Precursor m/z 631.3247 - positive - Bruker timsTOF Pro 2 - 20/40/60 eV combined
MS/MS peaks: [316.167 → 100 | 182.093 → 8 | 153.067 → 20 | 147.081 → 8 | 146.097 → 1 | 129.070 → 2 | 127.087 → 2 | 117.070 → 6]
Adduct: [2M+H]+
Formula: C17H21N3O3
Smiles: N#CCC1(O)CCN(C(=O)NCc2cccc3c2CCOC3)C1
